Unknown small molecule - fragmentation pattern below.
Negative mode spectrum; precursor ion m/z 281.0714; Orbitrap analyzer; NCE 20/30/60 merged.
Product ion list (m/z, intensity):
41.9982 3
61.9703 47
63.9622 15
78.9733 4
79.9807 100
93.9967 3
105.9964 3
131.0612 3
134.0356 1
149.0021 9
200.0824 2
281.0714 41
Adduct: [M-H]-
Formula: C11H14N4O3S
Groups: amide, sulfonamide, pyridine, imidazole
Smiles: Cc1c(C(=O)NCCS(N)(=O)=O)ccc2cncn12
